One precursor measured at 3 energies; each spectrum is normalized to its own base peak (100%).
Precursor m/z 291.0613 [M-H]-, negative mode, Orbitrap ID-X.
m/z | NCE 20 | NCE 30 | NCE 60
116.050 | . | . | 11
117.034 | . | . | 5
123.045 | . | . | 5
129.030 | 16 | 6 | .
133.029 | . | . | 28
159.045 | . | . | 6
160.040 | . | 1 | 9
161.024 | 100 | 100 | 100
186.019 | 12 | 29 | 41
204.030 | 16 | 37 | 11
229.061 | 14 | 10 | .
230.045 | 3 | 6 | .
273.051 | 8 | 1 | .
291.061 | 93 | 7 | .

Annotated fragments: 229.061 C12H9N2O3-, 204.030 C10H6NO4-, 186.019 C10H4NO3-, 161.024 C9H5O3-, 133.029 C8H5O2-, 129.030 C4H5N2O3-. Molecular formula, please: C13H12N2O6. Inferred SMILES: NC(CNC(=O)c1cc2ccc(O)cc2oc1=O)C(=O)O. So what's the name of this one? HADA.
